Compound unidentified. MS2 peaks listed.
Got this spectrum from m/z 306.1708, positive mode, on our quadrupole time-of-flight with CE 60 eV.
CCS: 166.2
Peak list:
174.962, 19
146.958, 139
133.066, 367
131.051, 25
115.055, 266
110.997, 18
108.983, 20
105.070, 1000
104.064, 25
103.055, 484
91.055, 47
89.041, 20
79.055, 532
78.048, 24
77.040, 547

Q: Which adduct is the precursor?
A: [M+H]+
Q: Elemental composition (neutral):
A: C17H23NO4
Q: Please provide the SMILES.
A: O(C)CC1(C(=O)O)CCCN(C(=O)c2ccccc2CC)C1
Q: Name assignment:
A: 1-(2-ethylbenzoyl)-3-(methoxymethyl)piperidine-3-carboxylic acid
